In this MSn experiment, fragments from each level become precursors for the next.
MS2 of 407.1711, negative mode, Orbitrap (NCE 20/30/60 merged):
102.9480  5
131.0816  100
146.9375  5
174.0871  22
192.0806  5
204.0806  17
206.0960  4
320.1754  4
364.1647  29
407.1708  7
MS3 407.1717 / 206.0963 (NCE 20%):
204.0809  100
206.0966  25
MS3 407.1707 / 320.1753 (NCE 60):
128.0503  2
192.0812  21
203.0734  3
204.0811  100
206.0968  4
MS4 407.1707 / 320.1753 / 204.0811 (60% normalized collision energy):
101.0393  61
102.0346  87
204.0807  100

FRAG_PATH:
C22H23N4O4-, minus C7H11N3O4 gives C15H12N-
C22H23N4O4-, minus C2HNO3 gives C20H22N3O-, minus C5H12N2O gives C15H10N-
Question: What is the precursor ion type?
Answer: [M-H]-
Question: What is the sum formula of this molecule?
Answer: C22H24N4O4
Question: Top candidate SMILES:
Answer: NC(=O)NCCCC(NC(=O)Cn1c(-c2ccccc2)cc2ccccc21)C(=O)O
Question: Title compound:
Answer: EiM08-07336
